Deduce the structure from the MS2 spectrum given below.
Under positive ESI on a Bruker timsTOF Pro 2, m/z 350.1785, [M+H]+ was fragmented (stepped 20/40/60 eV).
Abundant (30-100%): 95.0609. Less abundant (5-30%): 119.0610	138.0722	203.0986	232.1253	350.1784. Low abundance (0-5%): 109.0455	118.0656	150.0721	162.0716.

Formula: C20H20FN5
Smiles: c1cc(C(Cn2cnc3ccccc32)NCc2c[nH]nc2C)ccc1F
